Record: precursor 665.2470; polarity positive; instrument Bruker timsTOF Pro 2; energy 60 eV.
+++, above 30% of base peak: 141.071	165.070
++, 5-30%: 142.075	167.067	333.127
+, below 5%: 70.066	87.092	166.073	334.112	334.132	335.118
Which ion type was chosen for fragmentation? [2M+H]+. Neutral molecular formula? C17H20N2O3S. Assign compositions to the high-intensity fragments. 333.127 C17H21N2O3S+, 141.071 C11H9+. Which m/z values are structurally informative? 70.066 = pyrrolinium (proline/pyrrolidine immonium). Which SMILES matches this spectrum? CS(=O)(=O)NC1CCN(C(=O)Cc2cccc3ccccc23)C1.
